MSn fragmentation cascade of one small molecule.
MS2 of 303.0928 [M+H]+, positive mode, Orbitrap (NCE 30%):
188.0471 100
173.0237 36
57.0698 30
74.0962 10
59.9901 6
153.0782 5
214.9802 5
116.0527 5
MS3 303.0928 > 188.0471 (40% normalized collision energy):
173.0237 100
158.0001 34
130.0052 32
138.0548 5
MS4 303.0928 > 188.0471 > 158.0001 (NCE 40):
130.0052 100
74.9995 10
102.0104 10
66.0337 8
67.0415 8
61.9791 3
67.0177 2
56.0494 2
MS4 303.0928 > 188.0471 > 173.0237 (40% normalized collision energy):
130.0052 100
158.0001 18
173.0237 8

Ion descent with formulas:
C13H20ClN2O2S+ -(C5H9NS)-> C8H11ClNO2+ -(C2H6)-> C6H5ClNO2+
C13H20ClN2O2S+ -(C5H9NS)-> C8H11ClNO2+ -(CH3)-> C7H8ClNO2+
formula: C13H19ClN2O2S
smiles: COc1cc(NC(=S)NCC(C)C)c(OC)cc1Cl
name: 1-(4-chloro-2,5-dimethoxyphenyl)-3-(2-methylpropyl)thiourea
